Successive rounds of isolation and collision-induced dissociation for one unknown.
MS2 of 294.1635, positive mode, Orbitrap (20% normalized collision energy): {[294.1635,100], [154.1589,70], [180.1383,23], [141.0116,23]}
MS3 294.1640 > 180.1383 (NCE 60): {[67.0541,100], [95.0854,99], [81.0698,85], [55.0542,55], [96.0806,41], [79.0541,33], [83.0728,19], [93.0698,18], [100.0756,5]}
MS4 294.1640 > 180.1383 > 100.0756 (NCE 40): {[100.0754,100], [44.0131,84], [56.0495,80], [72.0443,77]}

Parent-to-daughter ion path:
C15H24N3OS+ -(C4H6N2S)-> C11H18NO+ -(C6H8)-> C5H10NO+
Precursor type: [M+H]+. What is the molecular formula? C15H23N3OS. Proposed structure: C(=O)(Nc1nc(C)cs1)N1CCCC2(CCCCC2)C1.
